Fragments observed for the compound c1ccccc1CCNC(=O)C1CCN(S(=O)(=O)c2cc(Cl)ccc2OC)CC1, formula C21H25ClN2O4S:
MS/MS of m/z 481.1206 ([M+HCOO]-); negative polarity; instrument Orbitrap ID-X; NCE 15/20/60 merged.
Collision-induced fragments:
44.9976 100
204.9723 2 C7H6ClO3S-
219.9830 8 C7H7ClNO3S-
435.1148 8 C21H24ClN2O4S-
481.1211 4
